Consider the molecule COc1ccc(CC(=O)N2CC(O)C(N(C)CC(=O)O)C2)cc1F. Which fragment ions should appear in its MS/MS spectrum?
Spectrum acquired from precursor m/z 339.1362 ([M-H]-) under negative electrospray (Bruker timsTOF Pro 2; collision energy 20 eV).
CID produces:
173.093 : 81
224.073 : 3
280.124 : 10
295.146 : 4
339.137 : 100
CCS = 186.3
